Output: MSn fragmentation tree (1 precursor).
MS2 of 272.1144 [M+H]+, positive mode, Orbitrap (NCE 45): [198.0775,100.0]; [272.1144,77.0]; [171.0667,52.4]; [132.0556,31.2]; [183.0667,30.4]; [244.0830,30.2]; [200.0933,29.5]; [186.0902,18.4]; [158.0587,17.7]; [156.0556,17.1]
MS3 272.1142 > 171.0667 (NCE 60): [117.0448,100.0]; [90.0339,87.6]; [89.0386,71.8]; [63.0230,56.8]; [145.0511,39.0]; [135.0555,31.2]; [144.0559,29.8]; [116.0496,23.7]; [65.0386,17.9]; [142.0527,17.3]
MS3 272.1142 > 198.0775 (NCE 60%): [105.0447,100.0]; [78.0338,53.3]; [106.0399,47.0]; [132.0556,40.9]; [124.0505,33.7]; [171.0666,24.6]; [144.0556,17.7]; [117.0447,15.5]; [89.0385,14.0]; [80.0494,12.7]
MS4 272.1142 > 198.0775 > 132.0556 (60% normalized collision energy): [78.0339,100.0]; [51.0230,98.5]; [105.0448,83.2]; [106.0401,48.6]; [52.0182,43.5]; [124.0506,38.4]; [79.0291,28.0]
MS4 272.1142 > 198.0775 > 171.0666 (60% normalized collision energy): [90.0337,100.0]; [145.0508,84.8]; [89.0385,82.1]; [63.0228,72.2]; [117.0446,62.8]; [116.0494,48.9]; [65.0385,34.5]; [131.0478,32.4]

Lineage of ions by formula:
C13H14N5O2+ -(C3H6O2)-> C10H8N5+ -(CHN)-> C9H7N4+
Composition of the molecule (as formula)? C13H13N5O2
Assigned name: 7-(1-ethyl-5-methyl-1H-pyrazol-4-yl)pyrazolo[1,5-a]pyrimidine-2-carboxylic acid
2D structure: CCn1ncc(-c2ccnc3cc(C(=O)O)nn23)c1C
